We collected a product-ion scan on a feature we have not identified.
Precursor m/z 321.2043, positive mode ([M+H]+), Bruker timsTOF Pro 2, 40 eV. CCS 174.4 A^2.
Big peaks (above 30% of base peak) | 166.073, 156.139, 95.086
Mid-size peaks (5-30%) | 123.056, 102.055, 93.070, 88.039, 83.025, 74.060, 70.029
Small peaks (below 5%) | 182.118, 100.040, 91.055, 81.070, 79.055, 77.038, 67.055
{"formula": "C15H24N6O2", "smiles": "O=C(NCc1nnnn1C1CC1)N1CCOCC(C2CCC2)C1"}
